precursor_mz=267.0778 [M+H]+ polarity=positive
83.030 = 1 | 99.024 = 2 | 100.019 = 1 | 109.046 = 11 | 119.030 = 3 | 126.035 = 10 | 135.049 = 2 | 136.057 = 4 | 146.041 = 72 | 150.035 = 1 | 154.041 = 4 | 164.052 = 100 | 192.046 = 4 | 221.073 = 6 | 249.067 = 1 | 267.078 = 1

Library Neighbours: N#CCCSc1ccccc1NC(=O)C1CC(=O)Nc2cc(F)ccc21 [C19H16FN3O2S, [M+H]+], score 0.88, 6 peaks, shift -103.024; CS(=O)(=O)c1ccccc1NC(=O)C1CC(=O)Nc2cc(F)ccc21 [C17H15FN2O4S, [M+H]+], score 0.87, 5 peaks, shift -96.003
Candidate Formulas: C12H11FN2O4 (+0.9 ppm), C7H14F4N2O2S (-2.6 ppm), C12H14ClF3O (+7.5 ppm), C7H14N4O5S (+7.6 ppm), C11H14F3O2P (+8.2 ppm); 32 CHNOPSFCl formulas within 10 ppm
Formula: C12H11FN2O4
Fragments: 221.073 C11H10FN2O2+, 164.052 C9H7FNO+, 146.041 C9H5FN+, 136.057 C8H7FN+, 109.046 C7H6F+
Smiles: O=C(O)CNC(=O)C1CC(=O)Nc2cc(F)ccc21
Instrument: Bruker timsTOF Pro 2
Collision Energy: stepped 20/40/60 eV
Ccs: 155.6
